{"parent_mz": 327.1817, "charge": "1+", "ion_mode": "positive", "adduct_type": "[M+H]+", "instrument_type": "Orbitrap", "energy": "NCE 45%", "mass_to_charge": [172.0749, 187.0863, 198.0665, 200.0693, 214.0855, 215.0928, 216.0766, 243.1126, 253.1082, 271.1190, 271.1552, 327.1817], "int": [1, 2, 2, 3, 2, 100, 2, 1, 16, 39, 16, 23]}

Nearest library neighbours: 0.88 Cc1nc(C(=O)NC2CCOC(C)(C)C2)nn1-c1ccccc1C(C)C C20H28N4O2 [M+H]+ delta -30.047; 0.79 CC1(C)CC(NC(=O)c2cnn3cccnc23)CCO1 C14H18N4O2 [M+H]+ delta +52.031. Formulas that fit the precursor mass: C9H24FN8O2P (+0.1 ppm), C18H22N4O2 (+0.5 ppm), C15H26ClF3N2 (+2.3 ppm), C12H28Cl2N6 (-2.5 ppm); 16 CHNOPSFCl formulas within 5 ppm. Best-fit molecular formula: C18H22N4O2. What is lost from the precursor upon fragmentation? C4H8 (butene) to 271.1190. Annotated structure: CCC(=O)Nc1nn(CC(C)C)c2nc3ccc(OC)cc3cc12. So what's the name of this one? N-(1-isobutyl-6-methoxy-1H-pyrazolo[3,4-b]quinolin-3-yl)propanamide.
